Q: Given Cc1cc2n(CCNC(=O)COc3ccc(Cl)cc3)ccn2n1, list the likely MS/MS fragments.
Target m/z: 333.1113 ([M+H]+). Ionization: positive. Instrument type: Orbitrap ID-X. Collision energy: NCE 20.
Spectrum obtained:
122.071 ... 53 "C6H8N3+", 163.098 ... 4 "C8H11N4+", 164.106 ... 7 "C8H12N4+", 165.113 ... 2 "C8H13N4+", 188.106 ... 13 "C10H12N4+", 189.090 ... 8, 206.116 ... 3, 212.047 ... 14 "C10H11ClNO2+", 333.111 ... 100 "C16H18ClN4O2+"
